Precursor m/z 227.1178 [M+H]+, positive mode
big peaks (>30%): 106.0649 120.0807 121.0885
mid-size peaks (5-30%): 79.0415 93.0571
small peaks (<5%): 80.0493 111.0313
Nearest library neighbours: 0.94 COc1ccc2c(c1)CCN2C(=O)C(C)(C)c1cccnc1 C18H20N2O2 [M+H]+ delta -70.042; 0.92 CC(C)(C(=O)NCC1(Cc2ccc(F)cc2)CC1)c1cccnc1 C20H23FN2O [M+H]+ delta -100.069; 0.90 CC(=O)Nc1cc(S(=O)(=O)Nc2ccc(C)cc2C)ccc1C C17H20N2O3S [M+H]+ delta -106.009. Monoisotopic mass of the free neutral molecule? 226.1106. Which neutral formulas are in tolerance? C14H14N2O (-0.4 ppm), C6H16ClFN6 (-1.7 ppm), C6H18N4O3S (+2.5 ppm). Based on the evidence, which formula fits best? C14H14N2O. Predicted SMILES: CC(C)(C(=O)c1cccnc1)c1cccnc1. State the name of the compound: metyrapone. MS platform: Orbitrap ID-X. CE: NCE 60.
